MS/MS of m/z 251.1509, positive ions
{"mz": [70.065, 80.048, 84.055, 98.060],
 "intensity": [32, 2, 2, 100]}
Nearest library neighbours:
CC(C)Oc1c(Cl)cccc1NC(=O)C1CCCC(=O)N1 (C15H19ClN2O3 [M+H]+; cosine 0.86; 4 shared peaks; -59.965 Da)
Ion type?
[M+H]+
Possible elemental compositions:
C12H18N4O2 (+2.6 ppm), C10H23N2O3P (-4.0 ppm), C11H23ClN2O2 (-4.7 ppm), C11H22O6 (+7.9 ppm); 7 CHNOPSFCl formulas within 10 ppm
Formula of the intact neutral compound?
C12H18N4O2
Best-matching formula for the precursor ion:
C12H19N4O2+
Suggested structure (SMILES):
C1(C(=O)Nc2cnn(C(C)C)c2)CCC(=O)N1C
Instrument:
Bruker timsTOF Pro 2
Which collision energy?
60 eV
Collision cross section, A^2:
166.8
